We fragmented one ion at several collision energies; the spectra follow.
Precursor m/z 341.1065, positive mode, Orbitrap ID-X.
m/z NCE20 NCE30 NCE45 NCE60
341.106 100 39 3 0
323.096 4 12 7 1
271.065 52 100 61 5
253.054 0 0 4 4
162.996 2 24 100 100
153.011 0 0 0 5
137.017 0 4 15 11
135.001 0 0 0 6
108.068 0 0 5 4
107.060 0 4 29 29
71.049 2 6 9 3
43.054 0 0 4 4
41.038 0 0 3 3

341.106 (C17H17N4O2S+) is most intense at low collision energy but is overtaken by 162.996 (C7H3N2OS+) at high collision energy.
Precursor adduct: [M+H]+
Major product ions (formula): 323.096 C17H15N4OS+; 271.065 C13H11N4OS+; 162.996 C7H3N2OS+; 137.017 C6H5N2S+; 107.060 C6H7N2+
Which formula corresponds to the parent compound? C17H16N4O2S
SMILES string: CCCC(=O)Nc1ccc(NC(=O)c2ccc3nsnc3c2)cc1
Best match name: N-[4-(butanoylamino)phenyl]-2,1,3-benzothiadiazole-5-carboxamide
